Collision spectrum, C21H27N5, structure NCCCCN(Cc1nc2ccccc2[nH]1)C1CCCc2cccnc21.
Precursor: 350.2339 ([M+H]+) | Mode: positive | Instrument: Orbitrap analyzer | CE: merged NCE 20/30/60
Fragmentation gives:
72.0806 (19%) [C4H10N+] 84.0806 (100%) [C5H10N+] 86.0962 (28%) [C5H12N+] 99.0915 (10%) [C5H11N2+] 119.0603 (11%) [C7H7N2+] 131.0603 (20%) [C8H7N2+] 132.0807 (89%) [C9H10N+] 147.0916 (23%) [C9H11N2+] 148.0869 (18%) [C8H10N3+] 149.1073 (10%) [C9H13N2+] 161.1074 (13%) [C10H13N2+] 201.1388 (19%) [C13H17N2+] 202.1341 (7%) [C12H16N3+] 232.1811 (29%) [C14H22N3+] 279.1607 (64%) [C17H19N4+] 350.2338 (78%) [C21H28N5+]
